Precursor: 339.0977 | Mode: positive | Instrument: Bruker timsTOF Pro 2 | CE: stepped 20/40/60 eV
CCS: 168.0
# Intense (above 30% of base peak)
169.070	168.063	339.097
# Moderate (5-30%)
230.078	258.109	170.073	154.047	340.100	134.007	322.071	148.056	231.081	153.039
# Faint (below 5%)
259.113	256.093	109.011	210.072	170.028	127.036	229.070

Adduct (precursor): [M+H]+. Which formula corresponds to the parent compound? C16H16F2N2O2S. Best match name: 2-[(6,7-difluoro-1,2,3,4-tetrahydroquinolin-1-yl)methyl]benzene-1-sulfonamide. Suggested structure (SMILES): NS(=O)(=O)c1ccccc1CN1CCCc2cc(F)c(F)cc21.
